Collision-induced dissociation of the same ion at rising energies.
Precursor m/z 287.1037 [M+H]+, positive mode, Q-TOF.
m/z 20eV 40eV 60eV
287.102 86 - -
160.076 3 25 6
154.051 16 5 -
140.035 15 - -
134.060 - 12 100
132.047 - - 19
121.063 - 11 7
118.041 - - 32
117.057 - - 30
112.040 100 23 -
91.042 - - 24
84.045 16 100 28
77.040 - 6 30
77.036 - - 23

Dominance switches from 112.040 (C5H6NO2+) to 134.060 (C8H8NO+) across the collision energy range.
{"fragments": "160.076 C10H10NO+; 134.060 C8H8NO+; 112.040 C5H6NO2+; 84.045 C4H6NO+; 77.040 C6H5+", "formula": "C15H14N2O4", "smiles": "o1nc(-c2ccc(OC)cc2)cc1CN1C(=O)CCC1=O"}
